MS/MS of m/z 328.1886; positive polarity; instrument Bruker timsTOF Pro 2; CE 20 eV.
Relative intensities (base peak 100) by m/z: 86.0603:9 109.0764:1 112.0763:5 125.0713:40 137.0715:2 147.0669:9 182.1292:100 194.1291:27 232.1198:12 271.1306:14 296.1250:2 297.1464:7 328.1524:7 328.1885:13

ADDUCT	[M+H]+
CANDIDATE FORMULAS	C16H21N7O (+1.7 ppm), C13H22FN7O2 (-1.8 ppm), C15H28F3NOS (-9.3 ppm); 32 CHNOPSFCl formulas within 10 ppm
FORMULA	C16H21N7O
FRAGMENTS	194.1291 C10H16N3O+, 182.1292 C9H16N3O+, 125.0713 C6H9N2O+
SMILES	Cc1cc(C#N)nc(NCC2OCCN(C)C2c2ccnn2C)n1
